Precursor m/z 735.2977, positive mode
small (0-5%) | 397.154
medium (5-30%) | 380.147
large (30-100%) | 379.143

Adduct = [2M+Na]+
Formula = C20H21FN2O3
Fragments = 379.143 C20H21FN2NaO3+
Instrument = Bruker timsTOF Pro 2
Collision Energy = 20 eV
Ccs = 258.1
